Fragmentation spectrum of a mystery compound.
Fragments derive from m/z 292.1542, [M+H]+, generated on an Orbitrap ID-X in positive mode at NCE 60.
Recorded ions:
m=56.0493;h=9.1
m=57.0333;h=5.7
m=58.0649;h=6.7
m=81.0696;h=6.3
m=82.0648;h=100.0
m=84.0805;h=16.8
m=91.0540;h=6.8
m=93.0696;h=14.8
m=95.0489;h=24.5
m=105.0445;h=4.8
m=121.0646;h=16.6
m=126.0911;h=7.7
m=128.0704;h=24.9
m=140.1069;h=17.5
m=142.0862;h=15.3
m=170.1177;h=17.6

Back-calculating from [M+H]+, 292.1542 - 1.0073 yields a neutral mass of 291.1469 Da.
Q: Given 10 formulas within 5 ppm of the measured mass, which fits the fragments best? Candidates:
C16H21NO4 -0.5 ppm, 98%
C11H22ClN5O2 +2.5 ppm, 90%
C9H21N7O2S -2.8 ppm, 98%
C10H22N5O3P +3.1 ppm, 98%
C9H18FN7O3 +4.8 ppm, 98%
Rather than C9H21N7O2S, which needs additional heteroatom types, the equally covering C16H21NO4 is selected (-0.5 ppm, RDBE 7).
Which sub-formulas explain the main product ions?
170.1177 C9H16NO2+, loss of C7H6O2
140.1069 C8H14NO+, loss of C8H8O3
128.0704 C6H10NO2+, loss of C10H12O2
121.0646 C8H9O+, loss of C8H13NO3
95.0489 C6H7O+, loss of C10H15NO3
84.0805 C5H10N+, loss of C11H12O4; tetrahydropyridinium (piperidine type)
82.0648 C5H8N+, loss of C11H14O4
Output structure CC(Oc1ccccc1)C(=O)N1CCC(CC(=O)O)CC1, formula C16H21NO4.
